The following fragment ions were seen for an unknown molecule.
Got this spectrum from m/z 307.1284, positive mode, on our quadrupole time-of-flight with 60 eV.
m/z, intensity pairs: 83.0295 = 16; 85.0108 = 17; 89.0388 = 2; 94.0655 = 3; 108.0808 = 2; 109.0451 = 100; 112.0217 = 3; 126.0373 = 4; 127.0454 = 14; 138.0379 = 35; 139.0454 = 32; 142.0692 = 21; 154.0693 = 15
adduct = [M+H]+
formula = C16H19FN2OS
smiles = CC(C)c1nc(CCNC(=O)Cc2ccc(F)cc2)cs1
